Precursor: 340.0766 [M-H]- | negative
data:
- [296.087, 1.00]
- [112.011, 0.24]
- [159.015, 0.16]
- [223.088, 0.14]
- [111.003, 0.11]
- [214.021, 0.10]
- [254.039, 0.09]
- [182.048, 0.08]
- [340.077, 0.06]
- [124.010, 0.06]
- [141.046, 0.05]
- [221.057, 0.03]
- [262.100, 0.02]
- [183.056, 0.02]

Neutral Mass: 341.0834
Formula: C17H15N3O3S
Smiles: n1(CC=C)cc(C(=O)NCc2nc(C(=O)O)cs2)c2ccccc21
Instrument: Bruker timsTOF Pro 2
Collision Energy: 20/40/60 eV combined
Ccs: 180.3
